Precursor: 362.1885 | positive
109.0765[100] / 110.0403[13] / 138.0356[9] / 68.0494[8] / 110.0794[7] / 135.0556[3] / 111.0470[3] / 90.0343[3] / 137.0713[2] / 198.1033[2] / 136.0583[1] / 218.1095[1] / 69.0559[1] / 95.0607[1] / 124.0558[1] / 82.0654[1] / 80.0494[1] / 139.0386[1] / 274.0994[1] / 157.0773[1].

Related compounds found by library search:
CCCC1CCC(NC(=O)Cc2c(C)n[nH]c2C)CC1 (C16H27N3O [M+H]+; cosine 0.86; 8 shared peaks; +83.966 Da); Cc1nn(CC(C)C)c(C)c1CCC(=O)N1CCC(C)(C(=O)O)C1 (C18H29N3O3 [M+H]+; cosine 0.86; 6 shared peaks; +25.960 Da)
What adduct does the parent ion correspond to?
[M+H]+
So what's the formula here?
C19H24FN3O3
Formula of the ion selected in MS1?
C19H25FN3O3+
Identify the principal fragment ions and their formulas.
138.0356 C7H5FNO+; 110.0403 C6H5FN+; 109.0765 C6H9N2+
Which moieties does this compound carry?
ester, amide, methoxy, benzene ring, pyrazole, aryl fluoride
Which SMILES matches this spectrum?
COC(=O)c1ccc(F)c(NC(=O)Cc2c(C)nn(CC(C)C)c2C)c1
Instrument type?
Bruker timsTOF Pro 2
CE:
60 eV
CCS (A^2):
195.1
